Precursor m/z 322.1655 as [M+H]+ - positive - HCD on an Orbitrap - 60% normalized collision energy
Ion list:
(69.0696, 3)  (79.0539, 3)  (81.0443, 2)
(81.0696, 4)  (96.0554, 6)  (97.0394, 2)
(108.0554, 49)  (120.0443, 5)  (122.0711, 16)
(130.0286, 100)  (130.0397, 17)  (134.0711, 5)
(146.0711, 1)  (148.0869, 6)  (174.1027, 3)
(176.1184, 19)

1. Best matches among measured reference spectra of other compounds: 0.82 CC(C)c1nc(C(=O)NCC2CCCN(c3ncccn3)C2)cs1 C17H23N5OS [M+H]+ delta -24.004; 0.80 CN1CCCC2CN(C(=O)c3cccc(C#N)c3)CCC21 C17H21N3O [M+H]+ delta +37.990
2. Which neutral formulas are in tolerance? C18H27NS2 (-0.8 ppm), C17H23NO5 (+1.9 ppm), C18H19N5O (-2.3 ppm); 12 CHNOPSFCl formulas within 5 ppm
3. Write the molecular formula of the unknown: C18H19N5O
4. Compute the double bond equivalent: 12
5. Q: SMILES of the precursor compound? C1CN(c2ncccn2)CCC1CNC(=O)c1ccc(C#N)cc1
